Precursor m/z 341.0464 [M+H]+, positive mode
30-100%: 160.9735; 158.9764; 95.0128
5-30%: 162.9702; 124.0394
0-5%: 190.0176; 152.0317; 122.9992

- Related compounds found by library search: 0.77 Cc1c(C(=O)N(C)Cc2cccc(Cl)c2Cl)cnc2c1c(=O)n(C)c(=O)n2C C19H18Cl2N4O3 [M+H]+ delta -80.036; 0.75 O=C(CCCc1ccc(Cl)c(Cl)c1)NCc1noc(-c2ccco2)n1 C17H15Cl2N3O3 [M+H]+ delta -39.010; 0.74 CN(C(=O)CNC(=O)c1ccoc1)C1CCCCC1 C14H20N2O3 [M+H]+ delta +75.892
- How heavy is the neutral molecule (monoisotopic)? 340.0381
- Which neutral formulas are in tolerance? C12H13N4O4PS (-1.1 ppm), C15H14Cl2N2O3 (+2.9 ppm), C12H2F2N10O (+3.0 ppm), C10H13F5O5S (-3.7 ppm); 135 CHNOPSFCl formulas within 10 ppm
- Which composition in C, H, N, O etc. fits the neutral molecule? C15H14Cl2N2O3
- Structure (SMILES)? CN(Cc1ccc(Cl)cc1Cl)C(=O)CNC(=O)c1ccco1
- MS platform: Bruker timsTOF Pro 2
- Collision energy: 40 eV
- CCS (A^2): 173.8
